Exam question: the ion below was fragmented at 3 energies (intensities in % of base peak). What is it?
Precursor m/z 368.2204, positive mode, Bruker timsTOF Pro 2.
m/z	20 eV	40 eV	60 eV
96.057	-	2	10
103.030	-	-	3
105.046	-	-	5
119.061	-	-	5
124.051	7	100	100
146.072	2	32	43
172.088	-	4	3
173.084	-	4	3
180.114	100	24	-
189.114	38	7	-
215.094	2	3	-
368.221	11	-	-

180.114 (C9H14N3O+) dominates at low energy and 124.051 (C5H6N3O+) at high energy.
Adduct	[M+H]+
Formula	C19H25N7O
Smiles	c1(C)cc(NC(=O)N2CCN(c3ncccc3C#N)CC2)nn1C(C)CC
